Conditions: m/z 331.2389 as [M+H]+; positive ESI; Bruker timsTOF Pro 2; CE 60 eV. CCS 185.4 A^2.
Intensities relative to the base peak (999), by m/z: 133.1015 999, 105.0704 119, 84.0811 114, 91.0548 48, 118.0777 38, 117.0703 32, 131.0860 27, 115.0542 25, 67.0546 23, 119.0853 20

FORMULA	C20H30N2O2
SMILES	Cc1cc(C)c(CC(=O)NC2CCCC2N2CCC(O)C2)c(C)c1
